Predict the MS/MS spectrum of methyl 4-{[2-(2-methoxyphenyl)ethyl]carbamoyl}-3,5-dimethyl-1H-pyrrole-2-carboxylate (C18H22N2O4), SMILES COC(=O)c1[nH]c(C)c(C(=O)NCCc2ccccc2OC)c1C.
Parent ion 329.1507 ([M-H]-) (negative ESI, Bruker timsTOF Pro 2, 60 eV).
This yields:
|ProductMz|Relative|annotation|
|:-:|:-:|:-:|
|92.051|11|C6H6N-|
|93.059|100|C6H7N-|
|120.047|22|C7H6NO-|
|121.054|9|C7H7NO-|
|137.061|5|C8H9O2-|
|151.063|26||
|152.071|22||
|164.060|5|C8H8N2O2-|
|178.041|3||
|280.103|4||
